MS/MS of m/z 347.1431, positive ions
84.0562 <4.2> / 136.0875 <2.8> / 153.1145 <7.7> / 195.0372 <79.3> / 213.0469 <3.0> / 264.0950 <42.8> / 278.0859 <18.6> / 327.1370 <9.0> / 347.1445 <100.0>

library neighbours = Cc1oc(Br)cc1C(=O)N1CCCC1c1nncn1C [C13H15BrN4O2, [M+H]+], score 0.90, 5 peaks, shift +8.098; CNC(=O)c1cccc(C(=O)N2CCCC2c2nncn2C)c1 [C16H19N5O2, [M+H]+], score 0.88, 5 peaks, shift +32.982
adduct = [M+H]+
candidate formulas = C16H16F2N6O (+1.3 ppm), C13H28FO5PS (-6.0 ppm), C10H19ClN10O2 (-6.6 ppm), C15H18N6O4 (-9.0 ppm); 79 CHNOPSFCl formulas within 10 ppm
formula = C16H16F2N6O
precursor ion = C16H17F2N6O+
smiles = Cn1cnnc1C1CCCN1C(=O)c1cccc2[nH]c(C(F)F)nc12
instrument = Bruker timsTOF Pro 2
collision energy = 20 eV
ccs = 182.7
